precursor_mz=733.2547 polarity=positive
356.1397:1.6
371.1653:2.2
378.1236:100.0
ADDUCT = [2M+Na]+
FORMULA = C19H18FN3O3
INSTRUMENT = Bruker timsTOF Pro 2
COLLISION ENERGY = 20 eV
CCS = 256.3
